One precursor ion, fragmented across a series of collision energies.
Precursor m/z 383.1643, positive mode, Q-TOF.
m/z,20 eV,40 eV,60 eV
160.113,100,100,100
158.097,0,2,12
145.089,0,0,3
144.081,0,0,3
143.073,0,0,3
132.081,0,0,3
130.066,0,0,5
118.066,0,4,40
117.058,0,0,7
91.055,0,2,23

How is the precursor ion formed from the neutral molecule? [M+H]+
Fragment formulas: 160.113 C11H14N+; 158.097 C11H12N+; 118.066 C8H8N+; 91.055 C7H7+
MolecularFormula: C21H23ClN4O
Suggested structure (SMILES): CN(Cc1nnc(-c2ccccc2Cl)o1)Cc1ccccc1N1CCCC1
